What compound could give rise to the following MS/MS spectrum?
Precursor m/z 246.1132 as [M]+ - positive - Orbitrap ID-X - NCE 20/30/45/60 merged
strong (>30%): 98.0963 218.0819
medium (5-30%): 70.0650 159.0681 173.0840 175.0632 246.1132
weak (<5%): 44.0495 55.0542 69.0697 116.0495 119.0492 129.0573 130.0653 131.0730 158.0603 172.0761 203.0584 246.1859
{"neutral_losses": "C2H4 (ethylene) to 218.0819", "formula": "C14H16NO3+", "smiles": "CCOC(=O)C[n+]1cccc2cc(OC)ccc21"}
